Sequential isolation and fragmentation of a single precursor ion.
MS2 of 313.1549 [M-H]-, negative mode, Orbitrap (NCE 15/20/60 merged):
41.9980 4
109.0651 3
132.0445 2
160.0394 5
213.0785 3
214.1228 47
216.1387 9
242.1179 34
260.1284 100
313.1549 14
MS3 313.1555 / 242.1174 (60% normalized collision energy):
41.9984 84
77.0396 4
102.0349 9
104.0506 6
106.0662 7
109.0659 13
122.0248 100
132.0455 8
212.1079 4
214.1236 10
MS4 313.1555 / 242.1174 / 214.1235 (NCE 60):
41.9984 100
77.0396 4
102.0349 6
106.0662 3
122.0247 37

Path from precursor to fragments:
C18H21N2O3-, minus C3H5NO gives C15H16NO2-, minus CO gives C14H16NO-
formula	C18H22N2O3
smiles	N#CCCN(Cc1ccccc1)C(=O)C1CCCCC1C(=O)O
